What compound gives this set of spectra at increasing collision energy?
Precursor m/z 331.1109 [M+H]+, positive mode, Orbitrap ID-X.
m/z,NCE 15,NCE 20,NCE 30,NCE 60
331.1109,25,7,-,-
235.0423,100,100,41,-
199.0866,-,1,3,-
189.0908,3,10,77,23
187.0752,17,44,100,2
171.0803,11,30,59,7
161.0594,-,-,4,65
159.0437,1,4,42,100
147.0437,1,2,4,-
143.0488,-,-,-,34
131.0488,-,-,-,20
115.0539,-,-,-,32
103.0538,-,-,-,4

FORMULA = C17H18N2O3S
SMILES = CCOc1ccc(S(=O)(=O)n2ccnc2CC)c2ccccc12
